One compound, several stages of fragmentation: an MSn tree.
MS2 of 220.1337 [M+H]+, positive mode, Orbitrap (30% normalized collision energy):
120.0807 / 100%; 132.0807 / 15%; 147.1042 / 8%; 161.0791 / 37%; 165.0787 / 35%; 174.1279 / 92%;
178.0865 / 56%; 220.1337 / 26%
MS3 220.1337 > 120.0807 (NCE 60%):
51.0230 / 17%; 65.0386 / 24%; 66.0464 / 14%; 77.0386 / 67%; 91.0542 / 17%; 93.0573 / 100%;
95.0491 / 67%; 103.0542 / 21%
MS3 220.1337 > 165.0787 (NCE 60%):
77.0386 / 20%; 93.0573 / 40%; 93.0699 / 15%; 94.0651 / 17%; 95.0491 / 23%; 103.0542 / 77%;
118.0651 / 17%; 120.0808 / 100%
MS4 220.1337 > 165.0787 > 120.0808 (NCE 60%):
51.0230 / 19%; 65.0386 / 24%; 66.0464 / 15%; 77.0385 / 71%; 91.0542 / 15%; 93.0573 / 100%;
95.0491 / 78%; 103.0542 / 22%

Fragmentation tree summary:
C13H18NO2+ -(C5H8O2)-> C8H10N+
C13H18NO2+ -(C4H7)-> C9H11NO2+ -(CHO2)-> C8H10N+
1. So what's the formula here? C13H17NO2
2. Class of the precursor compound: Phenylpropanoic acids
3. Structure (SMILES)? C=C(C)CNc1ccc(C(C)C(=O)O)cc1
4. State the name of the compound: alminoprofen
